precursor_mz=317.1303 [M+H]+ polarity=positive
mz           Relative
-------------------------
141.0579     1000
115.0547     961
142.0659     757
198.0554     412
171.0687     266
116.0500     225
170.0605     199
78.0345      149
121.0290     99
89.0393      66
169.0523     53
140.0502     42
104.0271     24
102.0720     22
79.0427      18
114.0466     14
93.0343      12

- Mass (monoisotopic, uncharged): 316.1223
- Formula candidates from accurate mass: C12H21ClN6S (-2.1 ppm), C17H17FN2O3 (+2.2 ppm), C14H22Cl2N4 (+2.8 ppm), C14H24ClF3S (-2.9 ppm), C9H22ClFN6OS (-5.7 ppm); 53 CHNOPSFCl formulas within 10 ppm
- Composition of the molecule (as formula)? C17H17FN2O3
- What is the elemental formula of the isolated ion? C17H18FN2O3+
- Deduced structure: O=C(c1ccc(Oc2cccnc2)cc1)N1CC(F)CC1CO
- Name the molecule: [(2S,4S)-4-fluoro-1-[4-(pyridin-3-yloxy)benzoyl]pyrrolidin-2-yl]methanol
- MS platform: Bruker timsTOF Pro 2
- CE: 60 eV
- Collision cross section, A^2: 179.5
